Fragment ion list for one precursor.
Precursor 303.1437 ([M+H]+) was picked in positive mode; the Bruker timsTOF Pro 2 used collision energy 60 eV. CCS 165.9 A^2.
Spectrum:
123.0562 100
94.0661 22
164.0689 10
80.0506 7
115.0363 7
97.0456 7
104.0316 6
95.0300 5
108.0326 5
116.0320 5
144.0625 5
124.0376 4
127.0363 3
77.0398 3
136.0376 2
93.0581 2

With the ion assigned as [M+H]+, the free molecule has mass 303.1437 - 1.0073 = 302.1364.
Filtering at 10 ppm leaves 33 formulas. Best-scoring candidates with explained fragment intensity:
C9H19N8O2P -1.4 ppm, 91%
C13H17F3N4O +3.2 ppm, 100%
C11H14N10O +4.0 ppm, 91%
The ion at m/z 104.0316 discriminates the candidates: C13H17F3N4O gives C4H4F2N+, while C11H14N10O offers no subformula.
Fragment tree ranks C13H17F3N4O first (+3.2 ppm, RDBE 6).
Product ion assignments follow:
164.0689 C7H9F3N+, loss of C6H9N3O
124.0376 C4H5F3N+, loss of C9H13N3O
123.0562 C6H7N2O+, loss of C7H11F3N2
108.0326 C5H4N2O+, loss of C8H14F3N2
104.0316 C4H4F2N+, loss of C9H14FN3O
Here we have rac-5-ethyl-N-{[(1R,5S)-5-(trifluoromethyl)-3-azabicyclo[3.1.0]hexan-1-yl]methyl}-1H-pyrazole-3-carboxamide, C13H17F3N4O, whose SMILES is c1c(C(=O)NCC23CNCC2(C(F)(F)F)C3)n[nH]c1CC.
